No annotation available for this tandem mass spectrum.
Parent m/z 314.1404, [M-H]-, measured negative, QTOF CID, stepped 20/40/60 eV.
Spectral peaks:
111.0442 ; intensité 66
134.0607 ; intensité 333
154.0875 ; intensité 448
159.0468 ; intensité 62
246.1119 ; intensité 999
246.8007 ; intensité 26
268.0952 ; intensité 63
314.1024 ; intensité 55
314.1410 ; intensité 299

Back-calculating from [M-H]-, 314.1404 + 1.0073 yields a neutral mass of 315.1477 Da.
Mass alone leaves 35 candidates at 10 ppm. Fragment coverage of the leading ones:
C18H21NO4 +2.0 ppm, 99%
C12H22N5O3P +5.2 ppm, 99%
C11H18FN7O3 +6.9 ppm, 99%
Candidate C18H21NO4 preferred (+2.0 ppm, RDBE 9); candidates such as C12H22N5O3P achieve the same coverage only with more heteroatom kinds.
Identify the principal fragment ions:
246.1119 C14H16NO3-, loss of C4H4O
159.0468 C10H7O2-, loss of C8H13NO2
154.0875 C8H12NO2-, loss of C10H8O2
134.0607 C8H8NO-, loss of C10H12O3
111.0442 C6H7O2-, loss of C12H13NO2
Here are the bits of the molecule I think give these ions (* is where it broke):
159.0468 *C(=O)Cc1ccc2c(c1)CCO2
154.0875 *N1CCC2(CC1)CC2C(=O)O
Best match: O=C(O)C1CC12CCN(C(=O)Cc1ccc3c(c1)CCO3)CC2 [C18H21NO4]
